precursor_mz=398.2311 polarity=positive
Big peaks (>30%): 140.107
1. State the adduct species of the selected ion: [M]+
2. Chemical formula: C22H30N4O3
3. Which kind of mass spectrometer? Orbitrap ID-X
4. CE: NCE 30
